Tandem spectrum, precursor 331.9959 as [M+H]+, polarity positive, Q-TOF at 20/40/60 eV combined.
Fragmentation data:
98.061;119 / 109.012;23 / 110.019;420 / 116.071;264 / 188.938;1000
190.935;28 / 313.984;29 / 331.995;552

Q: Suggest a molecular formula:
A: C12H14BrNO3S
Q: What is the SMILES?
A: CC(C(=O)N1CCC(C(=O)O)C1)c1ccc(Br)s1
